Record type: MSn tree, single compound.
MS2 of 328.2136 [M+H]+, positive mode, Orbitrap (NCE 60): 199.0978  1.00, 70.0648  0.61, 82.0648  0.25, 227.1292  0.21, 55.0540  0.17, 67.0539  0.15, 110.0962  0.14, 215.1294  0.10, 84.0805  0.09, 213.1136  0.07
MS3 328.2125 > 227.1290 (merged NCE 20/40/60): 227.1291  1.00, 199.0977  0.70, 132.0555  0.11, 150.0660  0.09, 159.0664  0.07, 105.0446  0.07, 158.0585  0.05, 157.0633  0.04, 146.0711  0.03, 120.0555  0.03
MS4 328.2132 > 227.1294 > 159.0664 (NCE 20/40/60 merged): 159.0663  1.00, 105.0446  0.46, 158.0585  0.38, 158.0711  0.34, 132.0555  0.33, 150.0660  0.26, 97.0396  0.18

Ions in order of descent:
C18H26N5O+ -(C5H11NO)-> C13H15N4+ -(C5H8)-> C8H7N4+
Question: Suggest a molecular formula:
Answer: C18H25N5O
Question: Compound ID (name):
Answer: N-{2-cyclopropylpyrazolo[1,5-a]pyrazin-4-yl}-1-(oxan-4-yl)pyrrolidin-3-amine
Question: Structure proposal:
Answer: c1cn2nc(C3CC3)cc2c(NC2CCN(C3CCOCC3)C2)n1
